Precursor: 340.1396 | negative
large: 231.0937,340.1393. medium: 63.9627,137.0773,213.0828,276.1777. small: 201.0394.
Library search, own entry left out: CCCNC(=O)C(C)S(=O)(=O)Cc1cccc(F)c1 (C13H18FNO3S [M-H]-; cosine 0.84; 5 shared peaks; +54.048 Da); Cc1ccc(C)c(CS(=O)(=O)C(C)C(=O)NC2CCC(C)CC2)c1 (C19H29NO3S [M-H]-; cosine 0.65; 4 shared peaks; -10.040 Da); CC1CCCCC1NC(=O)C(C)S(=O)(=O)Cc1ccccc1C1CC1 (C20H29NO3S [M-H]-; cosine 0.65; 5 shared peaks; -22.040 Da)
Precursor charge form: [M-H]-
Calc. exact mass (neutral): 341.1461
Q: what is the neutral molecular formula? C17H24FNO3S
Formula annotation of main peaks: 231.0937 C10H17NO3S-, 213.0828 C10H15NO2S-, 63.9627 O2S-
What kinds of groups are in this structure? amide, sulfone, benzene ring, aryl fluoride
Suggested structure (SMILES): CC(C(=O)NCC1CCCCC1)S(=O)(=O)Cc1ccc(F)cc1
Instrument: Bruker timsTOF Pro 2
CE: 20 eV
CCS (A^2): 180.2
